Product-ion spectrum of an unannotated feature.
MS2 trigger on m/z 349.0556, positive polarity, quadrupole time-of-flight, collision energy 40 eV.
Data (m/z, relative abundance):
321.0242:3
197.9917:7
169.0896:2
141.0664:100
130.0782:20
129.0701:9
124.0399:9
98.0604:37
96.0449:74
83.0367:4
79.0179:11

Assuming [M+H]+, what neutral mass results? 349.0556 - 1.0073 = 348.0483 Da.
Allowing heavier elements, C16H17BrN2O2 fits at +2.8 ppm (RDBE 9).
Fragment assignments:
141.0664 C6H9N2O2+, loss of C10H9Br
130.0782 C10H10+, loss of C6H8BrN2O2
98.0604 C5H8NO+, loss of C11H10BrNO
96.0449 C5H6NO+, loss of C11H12BrNO
79.0179 C5H3O+, loss of C11H15BrN2O
Substructures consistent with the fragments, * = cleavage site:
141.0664 *NC(=O)c1ocnc1CC
130.0782 *c1ccccc1C1(*)CCC1
98.0604 *c1ocnc1CC
96.0449 *c1ocnc1CC
Identified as CCc1ncoc1C(=O)NC1(c2ccccc2Br)CCC1 (molecular formula C16H17BrN2O2).
